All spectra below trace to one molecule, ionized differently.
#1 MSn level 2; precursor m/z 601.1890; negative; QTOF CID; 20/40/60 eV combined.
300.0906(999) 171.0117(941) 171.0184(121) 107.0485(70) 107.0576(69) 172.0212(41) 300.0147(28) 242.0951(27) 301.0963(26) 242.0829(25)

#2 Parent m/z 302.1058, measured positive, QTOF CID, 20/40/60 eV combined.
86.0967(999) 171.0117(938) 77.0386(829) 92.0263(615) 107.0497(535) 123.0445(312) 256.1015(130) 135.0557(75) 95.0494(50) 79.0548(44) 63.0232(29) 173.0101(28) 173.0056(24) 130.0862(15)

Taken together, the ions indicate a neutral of 301.0981 from 601.1890 as [2M-H]-, 301.0985 from 302.1058 as [M+H]+.
1. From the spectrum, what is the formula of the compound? C13H19NO5S
2. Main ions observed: from the [M+H]+ precursor, 171.0117 C7H7O3S+, 107.0497 C7H7O+, 92.0263 C6H4O+, 86.0967 C5H12N+, 77.0386 C6H5+
3. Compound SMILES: O=S(=O)(c1ccc(OC)cc1)N(CC(=O)O)CC(C)C
